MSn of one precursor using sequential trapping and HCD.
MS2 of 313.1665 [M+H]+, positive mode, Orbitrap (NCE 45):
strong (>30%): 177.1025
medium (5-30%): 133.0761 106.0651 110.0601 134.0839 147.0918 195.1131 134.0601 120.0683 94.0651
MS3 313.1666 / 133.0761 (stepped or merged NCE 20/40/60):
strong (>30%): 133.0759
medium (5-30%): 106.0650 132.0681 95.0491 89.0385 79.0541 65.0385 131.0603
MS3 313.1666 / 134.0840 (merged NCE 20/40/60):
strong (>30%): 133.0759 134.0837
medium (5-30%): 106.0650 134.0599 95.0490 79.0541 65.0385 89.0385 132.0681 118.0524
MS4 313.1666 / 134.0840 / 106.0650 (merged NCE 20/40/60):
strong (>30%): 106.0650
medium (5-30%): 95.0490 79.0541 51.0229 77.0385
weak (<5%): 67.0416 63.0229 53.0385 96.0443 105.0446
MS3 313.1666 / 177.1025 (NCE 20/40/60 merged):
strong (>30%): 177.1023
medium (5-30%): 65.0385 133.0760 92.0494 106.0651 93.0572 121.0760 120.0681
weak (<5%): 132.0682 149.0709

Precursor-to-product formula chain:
C17H21N4O2+, minus C9H12N2O2 gives C8H9N2+
C17H21N4O2+, minus C9H11N2O2 gives C8H10N2+, minus CH2N gives C7H8N+
C17H21N4O2+, minus C7H8N2O gives C10H13N2O+
1. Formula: C17H20N4O2
2. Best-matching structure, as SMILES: Cc1cccc(C(=O)NCc2cccc(N3CCOCC3)n2)n1
